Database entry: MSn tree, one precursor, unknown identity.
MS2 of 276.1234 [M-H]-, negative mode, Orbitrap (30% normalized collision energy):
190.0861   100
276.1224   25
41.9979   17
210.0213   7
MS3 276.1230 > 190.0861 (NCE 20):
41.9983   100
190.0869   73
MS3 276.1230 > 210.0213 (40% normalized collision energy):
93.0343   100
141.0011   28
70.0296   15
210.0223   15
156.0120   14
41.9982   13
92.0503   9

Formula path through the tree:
C15H18NO4- -(C4H6O2)-> C11H12NO2-
1. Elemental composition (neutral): C15H19NO4
2. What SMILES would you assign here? CC(CNC(=O)c1cccc(C2CCOC2)c1)C(=O)O
